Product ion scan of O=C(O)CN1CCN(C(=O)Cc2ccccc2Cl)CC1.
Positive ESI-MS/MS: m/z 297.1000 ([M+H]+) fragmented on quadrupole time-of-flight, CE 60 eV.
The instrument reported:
30-100%: 125.0157 [C7H6Cl+]
5-30%: 70.0654 [C4H8N+] 84.0685 [C4H8N2+] 89.0387 [C7H5+] 98.9997 99.0920 [C5H11N2+]
Ion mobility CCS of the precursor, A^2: 168.3
